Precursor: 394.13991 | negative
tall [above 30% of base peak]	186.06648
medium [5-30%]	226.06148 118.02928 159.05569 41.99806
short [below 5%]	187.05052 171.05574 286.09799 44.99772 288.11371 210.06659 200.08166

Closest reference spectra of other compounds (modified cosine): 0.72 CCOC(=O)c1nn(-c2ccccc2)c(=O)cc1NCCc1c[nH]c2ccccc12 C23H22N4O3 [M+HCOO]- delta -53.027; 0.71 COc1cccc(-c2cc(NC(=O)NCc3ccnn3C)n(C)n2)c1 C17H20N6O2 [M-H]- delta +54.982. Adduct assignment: [M+HCOO]-. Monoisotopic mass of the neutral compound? 349.1426. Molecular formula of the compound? C20H19N3O3. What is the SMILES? COc1ccccc1CCC(=O)Nc1cnc(-c2cccc(O)c2)nc1. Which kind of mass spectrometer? Orbitrap ID-X. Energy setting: 60% (normalized).
